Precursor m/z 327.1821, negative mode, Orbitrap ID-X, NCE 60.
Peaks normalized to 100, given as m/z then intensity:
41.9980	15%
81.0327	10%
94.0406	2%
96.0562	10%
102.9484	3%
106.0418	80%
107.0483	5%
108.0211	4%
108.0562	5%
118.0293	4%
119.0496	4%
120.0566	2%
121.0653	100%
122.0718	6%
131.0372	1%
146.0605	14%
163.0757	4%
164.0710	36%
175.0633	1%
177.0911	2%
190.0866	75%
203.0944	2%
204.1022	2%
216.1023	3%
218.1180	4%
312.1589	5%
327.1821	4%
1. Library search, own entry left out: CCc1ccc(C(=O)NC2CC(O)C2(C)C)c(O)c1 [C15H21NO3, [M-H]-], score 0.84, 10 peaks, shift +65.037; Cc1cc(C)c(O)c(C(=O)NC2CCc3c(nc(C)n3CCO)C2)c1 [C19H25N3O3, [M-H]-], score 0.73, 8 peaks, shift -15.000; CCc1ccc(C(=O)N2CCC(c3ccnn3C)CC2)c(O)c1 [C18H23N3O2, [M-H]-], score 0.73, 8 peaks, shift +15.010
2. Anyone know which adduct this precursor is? [M-H]-
3. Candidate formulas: C18H24N4O2 (-1.7 ppm), C9H26FN8O2P (-2.0 ppm), C15H30F2O3S (+3.1 ppm), C11H29FN6S2 (+4.5 ppm); 16 CHNOPSFCl formulas within 5 ppm
4. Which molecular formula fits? C18H24N4O2
5. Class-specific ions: 41.9980 = cyanate
6. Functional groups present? amide; phenol; benzene ring; piperidine; imidazole
7. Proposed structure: CCc1ccc(O)c(C(=O)NC2CCN(c3nccn3C)CC2)c1
